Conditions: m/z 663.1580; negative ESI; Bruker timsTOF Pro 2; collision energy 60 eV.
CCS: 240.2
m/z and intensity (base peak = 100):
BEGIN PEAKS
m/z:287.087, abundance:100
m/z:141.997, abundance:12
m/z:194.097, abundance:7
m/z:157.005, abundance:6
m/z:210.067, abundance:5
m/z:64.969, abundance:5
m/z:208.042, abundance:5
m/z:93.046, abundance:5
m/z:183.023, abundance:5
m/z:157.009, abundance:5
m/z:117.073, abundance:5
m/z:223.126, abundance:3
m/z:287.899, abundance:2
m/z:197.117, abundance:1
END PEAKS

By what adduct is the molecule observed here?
[2M-H]-
Give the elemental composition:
C16H16N2O4S
Which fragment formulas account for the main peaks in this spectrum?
183.023 C7H7N2O2S-, 141.997 C5H4NO2S-, 64.969 HO2S-
Annotation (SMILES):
O=C(O)c1ccc(S(=O)(=O)NCC2CC2c2ccccc2)cn1
